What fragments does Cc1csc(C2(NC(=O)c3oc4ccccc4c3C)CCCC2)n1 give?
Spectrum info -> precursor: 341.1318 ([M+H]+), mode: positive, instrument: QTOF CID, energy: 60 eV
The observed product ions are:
100.0220 (999), 166.0688 (774), 112.0219 (369), 138.0373 (287), 164.0533 (235), 137.0298 (227), 151.0452 (162), 150.0375 (154), 73.0112 (151), 159.0443 (137), 67.0548 (91), 132.0812 (81), 103.0547 (66), 72.0033 (35), 94.0657 (34), 77.0392 (34)
